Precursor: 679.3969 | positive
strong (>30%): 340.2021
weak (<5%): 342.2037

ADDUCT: [2M+H]+
FORMULA: C20H25N3O2
FRAGMENTS: 340.2021 C20H26N3O2+
INSTRUMENT: Bruker timsTOF Pro 2
COLLISION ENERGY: 20 eV
CCS: 263.7
